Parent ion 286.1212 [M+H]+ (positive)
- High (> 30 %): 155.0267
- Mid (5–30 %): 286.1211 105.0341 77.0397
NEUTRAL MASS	285.1132
FORMULA	C14H20ClNO3
FRAGMENTS	155.0267 C8H8ClO+; 105.0341 C7H5O+; 77.0397 C6H5+
SMILES	COc1ccc(CN2CC(OC)CC2CO)cc1Cl
NAME	[(2S,4R)-1-[(3-chloro-4-methoxyphenyl)methyl]-4-methoxypyrrolidin-2-yl]methanol
INSTRUMENT	Bruker timsTOF Pro 2
COLLISION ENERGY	stepped 20/40/60 eV
CCS	166.3
